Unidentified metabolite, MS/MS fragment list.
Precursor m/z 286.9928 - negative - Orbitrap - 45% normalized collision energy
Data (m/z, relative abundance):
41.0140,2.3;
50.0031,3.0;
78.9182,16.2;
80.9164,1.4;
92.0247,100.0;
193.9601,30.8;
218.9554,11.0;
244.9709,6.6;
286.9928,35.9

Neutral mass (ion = [M-H]-): 286.9928 + 1.0073 = 288.0001 Da.
Elemental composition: C12H9BrN4, -3.4 ppm, RDBE 10.
Main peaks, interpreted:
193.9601 C8H5BrN-, loss of C4H3N3
92.0247 C4H2N3-, loss of C8H6BrN
78.9182 Br-, loss of C12H8N4; bromide
Fragments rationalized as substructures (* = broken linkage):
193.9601 *c1c[nH]c2ccc(Br)cc12
92.0247 *c1ccnc(N)n1
Biosynthetic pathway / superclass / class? Alkaloids / Histidine alkaloids
Which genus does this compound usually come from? Aplidium
Identity: 4-(5-bromo-1H-indol-3-yl)pyrimidin-2-amine, C12H9BrN4, structure Nc1nccc(-c2c[nH]c3ccc(Br)cc23)n1.
